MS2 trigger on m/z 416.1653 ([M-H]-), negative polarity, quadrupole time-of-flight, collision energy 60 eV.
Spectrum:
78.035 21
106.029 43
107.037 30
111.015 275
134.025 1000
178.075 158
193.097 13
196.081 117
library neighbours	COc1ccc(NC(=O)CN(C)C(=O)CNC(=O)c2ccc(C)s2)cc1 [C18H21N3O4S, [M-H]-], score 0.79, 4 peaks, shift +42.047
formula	C21H27N3O4S
fragments	196.081 C10H14NOS-; 178.075 C9H10N2O2-; 134.025 C7H4NO2-; 111.015 C5H5NS-; 106.029 C6H4NO-
smiles	COc1ccc(NC(=O)CN(C)C(=O)c2sc(NC(=O)C(C)(C)C)cc2C)cc1
